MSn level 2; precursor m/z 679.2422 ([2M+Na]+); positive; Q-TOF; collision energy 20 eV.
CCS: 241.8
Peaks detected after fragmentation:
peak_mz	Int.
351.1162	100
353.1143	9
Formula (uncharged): C15H21FN2O3S. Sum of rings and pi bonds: 6.
